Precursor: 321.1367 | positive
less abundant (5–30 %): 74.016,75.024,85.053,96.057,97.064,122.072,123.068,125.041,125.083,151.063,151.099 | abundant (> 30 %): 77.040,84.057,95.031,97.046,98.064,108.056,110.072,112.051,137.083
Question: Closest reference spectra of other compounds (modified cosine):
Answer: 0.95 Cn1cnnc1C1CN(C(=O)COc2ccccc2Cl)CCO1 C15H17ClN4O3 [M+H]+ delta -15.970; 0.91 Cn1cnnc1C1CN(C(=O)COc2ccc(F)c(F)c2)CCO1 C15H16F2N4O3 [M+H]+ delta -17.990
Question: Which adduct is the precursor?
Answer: [M+H]+
Question: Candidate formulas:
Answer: C8H23ClFN6O2P (+0.5 ppm), C15H17FN4O3 (+3.0 ppm), C13H19F3N4S (+3.7 ppm), C10H23F3N4S2 (-6.9 ppm); 50 CHNOPSFCl formulas within 10 ppm
Question: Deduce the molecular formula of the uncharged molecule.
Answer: C15H17FN4O3
Question: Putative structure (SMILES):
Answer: Cn1cnnc1C1CN(C(=O)COc2ccccc2F)CCO1
Question: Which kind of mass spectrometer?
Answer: Bruker timsTOF Pro 2
Question: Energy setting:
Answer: 60 eV
Question: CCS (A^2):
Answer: 167.2
